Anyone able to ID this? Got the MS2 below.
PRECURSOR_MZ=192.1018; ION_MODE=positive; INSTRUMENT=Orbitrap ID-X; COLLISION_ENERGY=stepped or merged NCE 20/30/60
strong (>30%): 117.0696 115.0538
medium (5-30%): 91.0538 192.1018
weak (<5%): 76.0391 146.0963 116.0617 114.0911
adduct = [M+H]+
neutral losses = CH2O2 (formic acid (or H2O + CO)) to 146.0963; C2H5NO2 (glycine) to 117.0696
formula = C11H13NO2
rdbe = 6
smiles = O=C(O)CNC1Cc2ccccc2C1
